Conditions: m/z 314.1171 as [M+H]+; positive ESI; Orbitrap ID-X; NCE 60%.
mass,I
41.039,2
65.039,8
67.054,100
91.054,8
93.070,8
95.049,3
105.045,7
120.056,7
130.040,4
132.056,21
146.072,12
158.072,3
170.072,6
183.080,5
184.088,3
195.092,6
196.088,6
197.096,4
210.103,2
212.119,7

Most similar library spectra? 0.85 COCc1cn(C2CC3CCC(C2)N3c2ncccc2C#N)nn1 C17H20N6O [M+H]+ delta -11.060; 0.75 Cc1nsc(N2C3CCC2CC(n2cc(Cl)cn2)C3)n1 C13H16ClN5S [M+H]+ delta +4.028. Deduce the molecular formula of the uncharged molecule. C16H16ClN5. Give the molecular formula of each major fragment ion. 146.072 C8H8N3+, 132.056 C7H6N3+, 93.070 C7H9+, 91.054 C7H7+, 67.054 C5H7+. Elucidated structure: N#Cc1ncccc1N1C2CCC1CC(n1cc(Cl)cn1)C2.
